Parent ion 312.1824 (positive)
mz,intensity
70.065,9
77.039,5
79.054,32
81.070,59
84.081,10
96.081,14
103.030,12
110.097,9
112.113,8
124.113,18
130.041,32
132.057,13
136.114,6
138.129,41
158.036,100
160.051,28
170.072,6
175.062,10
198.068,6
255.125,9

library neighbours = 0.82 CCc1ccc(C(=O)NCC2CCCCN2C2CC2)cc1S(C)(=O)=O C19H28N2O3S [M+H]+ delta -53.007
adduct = [M+H]+
formula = C17H21N5O
precursor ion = C17H22N5O+
diagnostic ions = 84.081 = tetrahydropyridinium (piperidine type)
rdbe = 10
smiles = C1CCN(C2CC2)C(CNC(=O)c2cnc3nccnc3c2)C1
instrument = Bruker timsTOF Pro 2
collision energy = 40 eV
ccs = 178.3
